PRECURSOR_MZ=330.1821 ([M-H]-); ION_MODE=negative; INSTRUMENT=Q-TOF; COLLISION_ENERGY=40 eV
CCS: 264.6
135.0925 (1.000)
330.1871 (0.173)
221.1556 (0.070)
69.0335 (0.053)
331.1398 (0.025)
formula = C18H25N3O3
name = 1-(1-cyclopentyl-1H-pyrazole-3-carbonyl)-octahydro-1H-indole-2-carboxylic acid
smiles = O=C(O)C1CC2CCCCC2N1C(=O)c1ccn(C2CCCC2)n1
